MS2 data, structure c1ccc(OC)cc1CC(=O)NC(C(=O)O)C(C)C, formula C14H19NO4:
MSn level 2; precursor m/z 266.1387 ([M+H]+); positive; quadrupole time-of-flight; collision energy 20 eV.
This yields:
mz	Intensity	label
221.1417	3	C13H19NO2+
220.1334	21	C13H18NO2+
144.0452	2	C9H6NO+
121.0652	100	C8H9O+
118.0868	67	C5H12NO2+
72.0811	71	C4H10N+
CCS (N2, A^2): 160.5
